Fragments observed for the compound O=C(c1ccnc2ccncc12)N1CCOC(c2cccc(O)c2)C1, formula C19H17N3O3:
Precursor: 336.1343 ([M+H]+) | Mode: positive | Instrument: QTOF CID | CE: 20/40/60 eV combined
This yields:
Peak	m/z	abundance
1	78.034	3
2	102.034	4
3	103.041	5
4	104.050	6
5	129.045	18
6	130.053	12
7	131.061	26
8	157.040	11
9	159.056	47
10	175.051	12
11	214.097	2
12	336.135	100
